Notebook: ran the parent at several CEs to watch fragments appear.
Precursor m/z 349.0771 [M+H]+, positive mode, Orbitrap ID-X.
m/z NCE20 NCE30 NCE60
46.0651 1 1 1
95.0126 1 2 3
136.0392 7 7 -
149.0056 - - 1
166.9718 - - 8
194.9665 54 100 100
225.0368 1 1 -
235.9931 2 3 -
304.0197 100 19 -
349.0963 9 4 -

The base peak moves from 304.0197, C15H11ClNO2S+, at the lowest energy to 194.9665, C9H4ClOS+, at the highest.
FRAGMENTS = 304.0197 C15H11ClNO2S+; 194.9665 C9H4ClOS+
FORMULA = C17H17ClN2O2S
SMILES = CN(C)C(CNC(=O)c1sc2ccccc2c1Cl)c1ccco1
